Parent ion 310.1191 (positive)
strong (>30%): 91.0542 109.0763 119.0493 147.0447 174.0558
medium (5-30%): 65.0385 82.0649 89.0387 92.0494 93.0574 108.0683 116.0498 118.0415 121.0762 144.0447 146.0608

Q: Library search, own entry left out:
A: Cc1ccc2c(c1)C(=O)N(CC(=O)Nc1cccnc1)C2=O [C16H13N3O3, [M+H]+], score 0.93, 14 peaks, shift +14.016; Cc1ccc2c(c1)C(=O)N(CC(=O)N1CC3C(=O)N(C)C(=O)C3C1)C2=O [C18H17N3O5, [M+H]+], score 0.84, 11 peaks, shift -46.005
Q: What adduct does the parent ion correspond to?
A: [M+H]+
Q: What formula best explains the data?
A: C17H15N3O3
Q: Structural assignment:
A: Cc1ccc2c(c1)C(=O)N(CC(=O)Nc1cnccc1C)C2=O
Q: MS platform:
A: Bruker timsTOF Pro 2
Q: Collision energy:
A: 60 eV
Q: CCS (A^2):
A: 175.9
